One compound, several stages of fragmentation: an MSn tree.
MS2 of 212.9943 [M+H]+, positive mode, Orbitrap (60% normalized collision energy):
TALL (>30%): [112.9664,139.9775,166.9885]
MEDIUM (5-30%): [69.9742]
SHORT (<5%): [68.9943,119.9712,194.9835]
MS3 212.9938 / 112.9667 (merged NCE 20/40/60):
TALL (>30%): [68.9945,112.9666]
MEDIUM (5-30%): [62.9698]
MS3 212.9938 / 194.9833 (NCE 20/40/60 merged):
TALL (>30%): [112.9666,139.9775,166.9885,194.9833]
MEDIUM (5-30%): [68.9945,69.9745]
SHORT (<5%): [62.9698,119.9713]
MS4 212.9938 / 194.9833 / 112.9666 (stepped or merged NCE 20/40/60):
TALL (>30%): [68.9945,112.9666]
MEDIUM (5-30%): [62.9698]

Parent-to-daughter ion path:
C5H4F3N2O2S+, minus H2O gives C5H2F3N2OS+
1. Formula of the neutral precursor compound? C5H3F3N2O2S
2. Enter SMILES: Nc1nc(C(=O)O)c(C(F)(F)F)s1
